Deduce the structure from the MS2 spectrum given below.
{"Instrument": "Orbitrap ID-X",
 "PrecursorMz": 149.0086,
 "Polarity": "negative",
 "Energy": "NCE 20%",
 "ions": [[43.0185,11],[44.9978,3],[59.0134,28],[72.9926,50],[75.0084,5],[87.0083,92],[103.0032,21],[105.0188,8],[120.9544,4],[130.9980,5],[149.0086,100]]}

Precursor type [M-H]-; M(neutral) = 149.0086 + 1.0073 = 150.0159 Da.
Only C4H6O6 fits within 5 ppm (-3.7 ppm, RDBE 2).
Proposed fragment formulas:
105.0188 C3H5O4-, loss of carbon dioxide (CO2)
103.0032 C3H3O4-, loss of formic acid (or H2O + CO) (CH2O2)
87.0083 C3H3O3-, loss of CH2O3
75.0084 C2H3O3-, loss of C2H2O3
72.9926 C2HO3-, loss of C2H4O3
59.0134 C2H3O2-, loss of C2H2O4; acetate or sugar cross-ring ion
43.0185 C2H3O-, loss of C2H2O5
Record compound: Tartaric acid [C4H6O6] O=C(O)C(O)C(O)C(=O)O
Biosynthetic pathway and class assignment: Fatty acids > Fatty Acids and Conjugates > Hydroxy fatty acids
Where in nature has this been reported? Punica granatum, Vitis vinifera, Tamarindus indica, among others
